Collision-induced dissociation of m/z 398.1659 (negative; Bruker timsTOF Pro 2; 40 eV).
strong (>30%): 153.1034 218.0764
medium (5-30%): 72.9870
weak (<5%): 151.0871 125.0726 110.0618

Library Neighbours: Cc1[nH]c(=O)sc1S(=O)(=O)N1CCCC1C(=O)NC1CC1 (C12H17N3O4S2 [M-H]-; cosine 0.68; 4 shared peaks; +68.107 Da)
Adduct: [M-H]-
Candidate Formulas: C11H27FN9O2PS (+0.4 ppm), C20H25N5O2S (+0.7 ppm), C15H26ClN9S (+2.8 ppm), C22H26ClN3O2 (+4.6 ppm); 92 CHNOPSFCl formulas within 10 ppm
Formula: C20H25N5O2S
Fragments: 218.0764 C11H12N3S-, 153.1034 C8H13N2O-, 151.0871 C8H11N2O-, 125.0726 C6H9N2O-
Groups: amide; urea; benzene ring; pyrrolidine
Smiles: CC(C)(c1ccccc1)c1nnc(NC(=O)N2CCCC2C(=O)NC2CC2)s1
